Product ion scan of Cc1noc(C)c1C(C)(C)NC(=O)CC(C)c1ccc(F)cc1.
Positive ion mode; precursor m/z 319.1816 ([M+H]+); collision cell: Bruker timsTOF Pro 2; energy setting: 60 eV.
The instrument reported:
30-100%	77.039; 80.050 [C5H6N+]; 81.058 [C5H7N+]; 96.081 [C6H10N+]; 103.055 [C8H7+]; 123.061 [C8H8F+]
5-30%	91.055 [C7H7+]; 94.065 [C6H8N+]
CCS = 171.2
